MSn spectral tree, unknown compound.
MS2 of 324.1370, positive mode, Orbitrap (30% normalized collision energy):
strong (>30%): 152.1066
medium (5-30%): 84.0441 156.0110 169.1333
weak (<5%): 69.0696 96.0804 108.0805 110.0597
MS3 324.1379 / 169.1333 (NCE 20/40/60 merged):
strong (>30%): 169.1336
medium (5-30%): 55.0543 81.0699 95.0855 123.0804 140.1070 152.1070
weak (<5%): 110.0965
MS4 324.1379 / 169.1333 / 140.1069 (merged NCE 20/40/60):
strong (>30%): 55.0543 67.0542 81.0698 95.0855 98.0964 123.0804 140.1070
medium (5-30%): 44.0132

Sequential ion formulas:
C15H22N3O3S+, minus C6H5NO2S gives C9H17N2O+, minus CH3N gives C8H14NO+
- Identify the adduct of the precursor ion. [M+H]+
- Identify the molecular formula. C15H21N3O3S
- Elucidated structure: O=C(NS(=O)(=O)Cc1ccccn1)C1CC1C1CCNCC1
- Compound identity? rac-(1R,2S)-2-(piperidin-4-yl)-N-[(pyridin-2-yl)methanesulfonyl]cyclopropane-1-carboxamide
